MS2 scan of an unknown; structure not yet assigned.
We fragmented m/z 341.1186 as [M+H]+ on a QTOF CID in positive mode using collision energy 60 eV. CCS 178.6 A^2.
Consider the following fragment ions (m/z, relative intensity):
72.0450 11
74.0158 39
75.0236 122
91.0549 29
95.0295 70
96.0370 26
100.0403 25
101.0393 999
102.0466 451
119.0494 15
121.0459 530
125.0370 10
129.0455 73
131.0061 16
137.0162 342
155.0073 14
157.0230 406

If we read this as [M+H]+, the neutral should be 341.1186 - 1.0073 = 340.1113 Da.
formula_candidates=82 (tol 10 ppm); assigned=C15H18ClFN4O2; error=+3.2 ppm; rdbe=8
Main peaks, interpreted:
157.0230 C8H7ClF+, loss of C7H12N4O2
121.0459 C8H6F+, loss of C7H13ClN4O2
95.0295 C6H4F+, loss of C9H15ClN4O2
Spectrum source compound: CC(NC(=O)CCc1nc(N(C)C)no1)c1ccc(F)cc1Cl, C15H18ClFN4O2.
